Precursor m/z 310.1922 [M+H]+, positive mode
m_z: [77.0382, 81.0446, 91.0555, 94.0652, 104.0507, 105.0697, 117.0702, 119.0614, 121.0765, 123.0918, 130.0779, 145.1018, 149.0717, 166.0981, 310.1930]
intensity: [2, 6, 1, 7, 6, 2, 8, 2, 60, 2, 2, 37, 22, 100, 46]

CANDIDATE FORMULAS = C16H24FN3O2 (-1.1 ppm), C11H25ClFN7 (+1.7 ppm), C19H23N3O (+2.6 ppm), C11H27N5O3S (+4.7 ppm); 15 CHNOPSFCl formulas within 10 ppm
FORMULA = C19H23N3O
PRECURSOR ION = C19H24N3O+
FRAGMENTS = 166.0981 C8H12N3O+, 145.1018 C11H13+, 121.0765 C7H9N2+
GROUPS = amide, benzene ring, imidazole
SMILES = CC1CCC(NC(=O)C2CCn3cncc3C2)c2ccccc21
NAME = N-(4-methyl-1,2,3,4-tetrahydronaphthalen-1-yl)-5H,6H,7H,8H-imidazo[1,5-a]pyridine-7-carboxamide
INSTRUMENT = Bruker timsTOF Pro 2
COLLISION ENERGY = 40 eV
CCS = 182.3
